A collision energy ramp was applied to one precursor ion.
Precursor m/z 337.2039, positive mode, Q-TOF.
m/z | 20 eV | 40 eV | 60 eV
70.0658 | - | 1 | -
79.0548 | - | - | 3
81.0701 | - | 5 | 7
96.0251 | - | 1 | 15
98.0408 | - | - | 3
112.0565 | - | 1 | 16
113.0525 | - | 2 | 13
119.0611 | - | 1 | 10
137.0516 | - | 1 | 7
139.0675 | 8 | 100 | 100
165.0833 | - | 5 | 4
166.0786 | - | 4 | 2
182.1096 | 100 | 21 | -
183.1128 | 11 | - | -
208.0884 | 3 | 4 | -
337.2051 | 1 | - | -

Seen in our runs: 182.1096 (C9H13FN3+) tops the low-energy scan, 139.0675 (C7H8FN2+) tops the high-energy scan.
{"adduct": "[M+H]+", "formula": "C17H25FN4O2", "smiles": "COC1CCC(NC(=O)N2CCN(c3ncccc3F)CC2)CC1", "name": "4-(3-fluoropyridin-2-yl)-N-(4-methoxycyclohexyl)piperazine-1-carboxamide"}
